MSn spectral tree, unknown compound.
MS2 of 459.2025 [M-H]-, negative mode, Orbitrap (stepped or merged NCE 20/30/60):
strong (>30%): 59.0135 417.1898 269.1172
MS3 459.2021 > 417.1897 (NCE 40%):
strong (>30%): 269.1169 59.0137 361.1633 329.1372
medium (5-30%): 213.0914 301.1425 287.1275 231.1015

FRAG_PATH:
C25H31O8- -(C2H2O)-> C23H29O7-
Determine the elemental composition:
C25H32O8
State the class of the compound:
Prenol lipids / Diterpenoids
2D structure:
COC(=O)C1(C)CCC(OC(C)=O)C2(C)c3c(O)cc(C(C)C)cc3C(=O)C(OC(C)=O)C12
